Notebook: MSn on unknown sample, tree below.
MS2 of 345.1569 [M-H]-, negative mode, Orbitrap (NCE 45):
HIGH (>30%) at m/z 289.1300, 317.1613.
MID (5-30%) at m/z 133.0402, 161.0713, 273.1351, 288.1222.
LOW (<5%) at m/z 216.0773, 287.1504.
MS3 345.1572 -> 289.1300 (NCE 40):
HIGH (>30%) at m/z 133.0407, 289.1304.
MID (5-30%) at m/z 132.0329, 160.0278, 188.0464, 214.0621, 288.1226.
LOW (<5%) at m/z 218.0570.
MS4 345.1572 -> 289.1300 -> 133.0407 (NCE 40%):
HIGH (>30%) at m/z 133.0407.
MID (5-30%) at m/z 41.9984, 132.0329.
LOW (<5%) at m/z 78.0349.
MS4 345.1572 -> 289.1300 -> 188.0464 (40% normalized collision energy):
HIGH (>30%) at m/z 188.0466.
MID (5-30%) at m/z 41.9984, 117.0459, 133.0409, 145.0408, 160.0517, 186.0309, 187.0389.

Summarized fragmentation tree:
C17H21N4O4- -(C3H4O)-> C14H17N4O3- -(C7H12N2O2)-> C7H5N2O-
C17H21N4O4- -(C3H4O)-> C14H17N4O3- -(C5H11NO)-> C9H6N3O2-
Formula: C17H22N4O4
Smiles: C1COC(CNC(=O)c2ccc3c(c2)[nH]c(=O)c(=O)n3CC)CN1C
